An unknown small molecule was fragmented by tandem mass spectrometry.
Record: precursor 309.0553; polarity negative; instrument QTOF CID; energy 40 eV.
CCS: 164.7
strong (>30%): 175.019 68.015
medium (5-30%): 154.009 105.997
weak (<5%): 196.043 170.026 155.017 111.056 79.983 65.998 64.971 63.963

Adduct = [M-H]-
Neutral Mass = 310.0623
Precursor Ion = C13H13N2O5S-
Fragments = 154.009 C7H6O2S-, 105.997 C2H4NO2S-, 68.015 C3H2NO-
Formula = C13H14N2O5S
Rdbe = 8
Groups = carboxylic acid, sulfonamide, benzene ring
Name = 2-methyl-5-{[1-(1,2-oxazol-3-yl)ethyl]sulfamoyl}benzoic acid
Smiles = Cc1ccc(S(=O)(=O)NC(C)c2ccon2)cc1C(=O)O
